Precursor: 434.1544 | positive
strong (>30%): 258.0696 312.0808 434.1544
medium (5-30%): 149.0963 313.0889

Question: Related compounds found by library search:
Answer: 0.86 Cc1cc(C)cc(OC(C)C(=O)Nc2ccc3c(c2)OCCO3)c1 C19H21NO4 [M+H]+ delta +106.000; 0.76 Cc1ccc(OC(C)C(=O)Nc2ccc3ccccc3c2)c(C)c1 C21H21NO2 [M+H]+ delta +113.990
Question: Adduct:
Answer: [M+H]+
Question: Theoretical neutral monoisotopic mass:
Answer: 433.1460
Question: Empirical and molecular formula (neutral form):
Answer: C24H23N3O3S
Question: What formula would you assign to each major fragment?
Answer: 258.0696 C13H12N3OS+; 149.0963 C10H13O+
Question: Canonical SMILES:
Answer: c1cc(-c2csc3nc(C)cc(=O)n23)ccc1NC(=O)C(C)Oc1cc(C)ccc1C
Question: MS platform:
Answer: Orbitrap ID-X
Question: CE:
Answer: NCE 20
